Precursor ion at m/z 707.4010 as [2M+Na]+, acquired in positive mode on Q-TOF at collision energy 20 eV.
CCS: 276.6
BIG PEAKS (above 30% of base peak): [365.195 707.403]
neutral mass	342.2056
formula	C19H26N4O2
precursor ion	C38H52N8NaO4+
fragments	365.195 C19H26N4NaO2+
